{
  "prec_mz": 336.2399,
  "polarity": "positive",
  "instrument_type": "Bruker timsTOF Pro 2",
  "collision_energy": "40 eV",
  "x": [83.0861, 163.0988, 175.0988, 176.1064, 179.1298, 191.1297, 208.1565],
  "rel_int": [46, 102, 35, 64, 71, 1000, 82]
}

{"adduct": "[M+H]+", "formula": "C17H29N5O2", "smiles": "CN(C)c1nnc(C2CC(O)C(CNC(=O)C3CC(C)(C)C3)C2)[nH]1"}
